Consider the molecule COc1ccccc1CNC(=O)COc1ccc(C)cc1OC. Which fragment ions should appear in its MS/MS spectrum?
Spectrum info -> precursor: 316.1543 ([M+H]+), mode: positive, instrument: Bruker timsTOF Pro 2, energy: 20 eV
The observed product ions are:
#ProductMz	Abund	annotation
91.055	9.1	C7H7+
93.070	3.1	C7H9+
121.065	100.0	C8H9O+
151.076	14.3	C9H11O2+
208.097	3.0	C11H14NO3+
